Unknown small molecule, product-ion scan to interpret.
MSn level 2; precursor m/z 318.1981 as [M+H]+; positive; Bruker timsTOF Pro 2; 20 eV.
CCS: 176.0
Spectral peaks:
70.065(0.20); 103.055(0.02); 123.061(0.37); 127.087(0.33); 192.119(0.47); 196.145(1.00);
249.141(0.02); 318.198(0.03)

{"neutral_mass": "317.1903", "precursor_ion": "C18H25FN3O+", "fragments": "196.145 C10H18N3O+; 192.119 C12H15FN+; 127.087 C6H11N2O+; 123.061 C8H8F+; 70.065 C4H8N+", "formula": "C18H24FN3O", "rdbe": "8", "groups": "tertiary amine, benzene ring, aryl fluoride", "smiles": "CC(c1ccccc1F)N(Cc1nnc(C(C)(C)C)o1)C1CC1"}
